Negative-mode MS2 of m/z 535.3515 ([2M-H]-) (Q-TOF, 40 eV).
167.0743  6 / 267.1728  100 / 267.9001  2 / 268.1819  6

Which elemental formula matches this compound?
C14H24N2O3
Compound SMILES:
CN1CCN(C(=O)CC2(CC(=O)O)CCCC2)CC1
Which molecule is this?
2-{1-[2-(4-methylpiperazin-1-yl)-2-oxoethyl]cyclopentyl}acetic acid
